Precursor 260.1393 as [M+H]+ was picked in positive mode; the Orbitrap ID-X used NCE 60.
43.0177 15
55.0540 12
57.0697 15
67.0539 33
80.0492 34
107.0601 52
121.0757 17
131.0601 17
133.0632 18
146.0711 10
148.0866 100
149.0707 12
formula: C14H17N3O2
precursor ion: C14H18N3O2+
diagnostic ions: 57.0697 = butyl cation
groups: amide, benzene ring, pyrazole
smiles: Cc1[nH]nc2cc(NC(=O)C3CCOCC3)ccc12
